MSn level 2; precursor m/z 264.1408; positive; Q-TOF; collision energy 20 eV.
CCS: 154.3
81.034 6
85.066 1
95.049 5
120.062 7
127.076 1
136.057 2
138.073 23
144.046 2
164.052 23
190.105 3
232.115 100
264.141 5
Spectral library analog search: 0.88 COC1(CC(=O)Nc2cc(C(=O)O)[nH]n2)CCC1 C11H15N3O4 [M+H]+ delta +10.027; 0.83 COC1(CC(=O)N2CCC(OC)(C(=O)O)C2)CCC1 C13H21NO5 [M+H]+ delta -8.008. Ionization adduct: [M+H]+. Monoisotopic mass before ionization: 263.1333. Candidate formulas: C12H19F2NO3 (+0.8 ppm), C15H18FNO2 (+5.2 ppm), C10H19ClFN5 (+8.4 ppm); 8 CHNOPSFCl formulas within 10 ppm. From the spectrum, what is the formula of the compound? C12H19F2NO3. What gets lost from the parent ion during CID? CH4O (methanol) to 232.115. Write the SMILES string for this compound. COC1(CC(=O)N2CC(F)(F)CC2CO)CCC1. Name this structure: 1-[4,4-difluoro-2-(hydroxymethyl)pyrrolidin-1-yl]-2-(1-methoxycyclobutyl)ethan-1-one.
